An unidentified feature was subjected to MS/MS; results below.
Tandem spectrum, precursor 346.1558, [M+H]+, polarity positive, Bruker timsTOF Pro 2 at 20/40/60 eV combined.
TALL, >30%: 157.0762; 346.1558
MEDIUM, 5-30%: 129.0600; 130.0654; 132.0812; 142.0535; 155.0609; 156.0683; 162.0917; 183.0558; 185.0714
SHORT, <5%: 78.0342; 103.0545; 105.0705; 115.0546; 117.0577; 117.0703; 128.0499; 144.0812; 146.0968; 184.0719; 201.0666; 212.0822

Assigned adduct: [M+H]+. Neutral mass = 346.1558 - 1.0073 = 345.1485 Da.
Tolerance 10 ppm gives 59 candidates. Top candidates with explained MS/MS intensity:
C18H20FN3O3 -1.0 ppm, 94%
C12H21FN7O2P +2.0 ppm, 79%
C21H19N3O2 +2.3 ppm, 93%
C11H20FN9OS -3.0 ppm, 70%
C14H16FN9O +6.8 ppm, 92%
Coverage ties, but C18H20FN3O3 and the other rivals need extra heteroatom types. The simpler C21H19N3O2 is right (+2.3 ppm; RDBE 14).
Identify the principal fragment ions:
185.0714 C11H9N2O+, loss of C10H11NO
162.0917 C10H12NO+, loss of C11H8N2O
157.0762 C10H9N2+, loss of C11H11NO2
156.0683 C10H8N2+, loss of C11H12NO2
155.0609 C10H7N2+, loss of C11H13NO2
132.0812 C9H10N+, loss of C12H10N2O2
130.0654 C9H8N+, loss of C12H12N2O2
Portions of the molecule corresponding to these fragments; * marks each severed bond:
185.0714 *C(=O)c1cncc(-c2ccccn2)c1
162.0917 *N1CCc2ccccc2C1CO
157.0762 *c1cncc(-c2ccccn2)c1
156.0683 *c1cncc(-c2ccccn2)c1
This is (2-{[2,3'-bipyridine]-5'-carbonyl}-1,2,3,4-tetrahydroisoquinolin-1-yl)methanol (C21H19N3O2): O=C(c1cncc(-c2ccccn2)c1)N1CCc2ccccc2C1CO
